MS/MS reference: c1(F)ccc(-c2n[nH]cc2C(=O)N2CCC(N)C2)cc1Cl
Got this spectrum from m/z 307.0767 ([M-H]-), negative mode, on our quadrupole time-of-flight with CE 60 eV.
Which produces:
165.999 999
214.043 517
186.048 463
201.035 395
202.043 247
220.007 77
194.006 70
220.992 49
159.037 49
195.014 39
235.010 39
157.023 36
